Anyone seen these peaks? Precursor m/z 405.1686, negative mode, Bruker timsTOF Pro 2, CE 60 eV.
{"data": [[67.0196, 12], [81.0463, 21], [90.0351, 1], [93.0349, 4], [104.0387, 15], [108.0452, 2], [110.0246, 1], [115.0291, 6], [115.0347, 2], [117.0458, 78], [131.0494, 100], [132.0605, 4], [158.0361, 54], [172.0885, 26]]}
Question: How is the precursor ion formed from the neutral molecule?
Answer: [M-H]-
Question: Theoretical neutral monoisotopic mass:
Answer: 406.1753
Question: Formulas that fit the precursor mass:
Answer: C21H22N6O3 (+1.3 ppm), C11H23ClF4N10 (+6.6 ppm), C15H26F4N2O6 (+7.8 ppm); 136 CHNOPSFCl formulas within 10 ppm
Question: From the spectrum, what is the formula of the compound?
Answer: C21H22N6O3
Question: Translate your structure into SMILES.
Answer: O=C(Nc1cccc(-c2nnnn2C2CC2)c1)C1CCN(C(=O)c2ccco2)CC1
